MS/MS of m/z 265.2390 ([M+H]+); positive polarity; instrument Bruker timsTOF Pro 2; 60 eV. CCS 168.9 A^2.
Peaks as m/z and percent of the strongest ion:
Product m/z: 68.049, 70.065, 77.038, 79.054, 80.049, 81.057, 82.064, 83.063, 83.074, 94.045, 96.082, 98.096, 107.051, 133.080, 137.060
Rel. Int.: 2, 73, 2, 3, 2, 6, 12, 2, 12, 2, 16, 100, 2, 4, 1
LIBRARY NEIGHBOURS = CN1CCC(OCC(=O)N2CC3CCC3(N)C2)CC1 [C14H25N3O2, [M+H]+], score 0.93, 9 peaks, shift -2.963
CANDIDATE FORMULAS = C15H28N4 (+1.2 ppm), C12H29FN4O (-3.1 ppm)
FORMULA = C15H28N4
PRECURSOR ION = C15H29N4+
FRAGMENTS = 98.096 C6H12N+; 96.082 C6H10N+; 83.074 C5H9N+; 82.064 C5H8N+; 70.065 C4H8N+
SMILES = CCc1c(NC2CCN(C)CC2)cnn1CC(C)C
